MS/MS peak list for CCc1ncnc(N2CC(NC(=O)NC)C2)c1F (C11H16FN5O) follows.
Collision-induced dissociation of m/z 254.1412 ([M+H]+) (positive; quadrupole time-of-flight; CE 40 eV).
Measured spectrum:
142.078 | 100 [C6H9FN3+] / 154.078 | 69 [C7H9FN3+] / 127.056 | 33 / 113.072 | 17 [C5H9N2O+] / 180.094 | 9 [C9H11FN3+] / 139.055 | 9 / 223.100 | 9 [C10H12FN4O+] / 112.044 | 5 [C5H5FN2+] / 165.071 | 4 / 126.059 | 3 [C6H7FN2+] / 160.087 | 3 [C9H10N3+] / 190.109 | 3
